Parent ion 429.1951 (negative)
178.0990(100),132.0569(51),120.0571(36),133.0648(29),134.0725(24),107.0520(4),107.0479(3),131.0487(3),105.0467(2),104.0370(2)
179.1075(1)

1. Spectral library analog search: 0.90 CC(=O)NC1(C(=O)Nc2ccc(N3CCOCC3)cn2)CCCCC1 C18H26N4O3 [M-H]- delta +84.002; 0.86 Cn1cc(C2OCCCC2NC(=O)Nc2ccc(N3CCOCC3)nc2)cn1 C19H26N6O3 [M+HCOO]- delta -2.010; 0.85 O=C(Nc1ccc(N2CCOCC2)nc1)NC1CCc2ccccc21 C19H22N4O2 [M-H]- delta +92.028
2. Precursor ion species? [M+HCOO]-
3. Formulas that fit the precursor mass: C16H28F4N4S (-0.5 ppm), C21H25FN4O2 (+1.9 ppm), C15H27F3N4O4 (-4.0 ppm), C16H31F2N2O4P (-5.3 ppm), C14H30F2N6S2 (+7.2 ppm); 68 CHNOPSFCl formulas within 10 ppm
4. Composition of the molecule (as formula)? C21H25FN4O2
5. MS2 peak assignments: 178.0990 C9H12N3O-, 134.0725 C7H8N3-, 132.0569 C7H6N3-, 120.0571 C6H6N3-
6. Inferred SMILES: n1cc(NC(=O)NC2(c3ccc(F)cc3)CCCC2)ccc1N1CCOCC1
7. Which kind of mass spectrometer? Bruker timsTOF Pro 2
8. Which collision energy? 60 eV
9. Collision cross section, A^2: 212.4
